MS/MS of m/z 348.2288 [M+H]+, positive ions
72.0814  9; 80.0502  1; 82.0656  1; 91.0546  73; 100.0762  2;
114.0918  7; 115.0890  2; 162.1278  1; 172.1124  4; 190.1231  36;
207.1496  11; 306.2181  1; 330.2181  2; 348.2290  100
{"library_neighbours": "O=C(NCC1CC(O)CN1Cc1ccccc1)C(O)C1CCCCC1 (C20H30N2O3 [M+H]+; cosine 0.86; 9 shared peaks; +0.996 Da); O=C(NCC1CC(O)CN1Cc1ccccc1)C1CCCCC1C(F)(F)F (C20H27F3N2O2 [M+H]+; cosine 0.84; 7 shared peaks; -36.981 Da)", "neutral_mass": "347.2209", "formula": "C19H29N3O3", "precursor_ion": "C19H30N3O3+", "fragments": "207.1496 C12H19N2O+; 190.1231 C12H16NO+; 114.0918 C6H12NO+; 91.0546 C7H7+; 72.0814 C4H10N+", "diagnostic_ions": "91.0546 = benzyl/tropylium; 72.0814 = valine immonium", "groups": "amide, alcohol, tertiary amine, benzene ring, pyrrolidine", "name": "N-{[(2R,4R)-1-benzyl-4-hydroxypyrrolidin-2-yl]methyl}-2-acetamido-3-methylbutanamide", "smiles": "CC(=O)NC(C(=O)NCC1CC(O)CN1Cc1ccccc1)C(C)C", "instrument": "Bruker timsTOF Pro 2", "collision_energy": "20/40/60 eV combined", "ccs": "182.8"}
